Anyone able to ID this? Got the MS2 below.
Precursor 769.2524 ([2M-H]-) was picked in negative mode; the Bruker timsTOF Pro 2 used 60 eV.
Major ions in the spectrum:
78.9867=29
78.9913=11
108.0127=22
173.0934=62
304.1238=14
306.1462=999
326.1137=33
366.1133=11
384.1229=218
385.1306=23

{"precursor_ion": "C32H45N6O12S2-", "fragments": "306.1462 C15H20N3O4-, 173.0934 C7H13N2O3-", "formula": "C16H23N3O6S", "rdbe": "7", "smiles": "CS(=O)(=O)N(CC(=O)O)CC1CN(C(=O)CCc2ccncc2)CCO1"}
